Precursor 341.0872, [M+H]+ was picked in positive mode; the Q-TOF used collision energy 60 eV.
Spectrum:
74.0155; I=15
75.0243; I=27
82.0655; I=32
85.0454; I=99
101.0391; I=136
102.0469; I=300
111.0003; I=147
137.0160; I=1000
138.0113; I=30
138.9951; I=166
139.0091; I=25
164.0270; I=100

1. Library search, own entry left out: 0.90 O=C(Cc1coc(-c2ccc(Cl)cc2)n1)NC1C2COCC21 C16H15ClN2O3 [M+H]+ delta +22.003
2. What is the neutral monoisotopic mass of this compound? 340.0790
3. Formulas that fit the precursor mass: C16H15ClF2N2O2 (+2.7 ppm), C9H17FN6O3S2 (+3.4 ppm), C13H22Cl2N2O2S (+5.9 ppm), C11H13ClF4N6 (-8.0 ppm), C8H16F4N4O4S (-8.6 ppm); 101 CHNOPSFCl formulas within 10 ppm
4. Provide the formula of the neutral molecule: C16H15ClF2N2O2
5. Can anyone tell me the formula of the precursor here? C16H16ClF2N2O2+
6. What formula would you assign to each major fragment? 85.0454 C5H6F+; 82.0655 C5H8N+
7. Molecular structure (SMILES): O=C(Cc1coc(-c2ccc(Cl)cc2)n1)NC1CCC(F)(F)C1
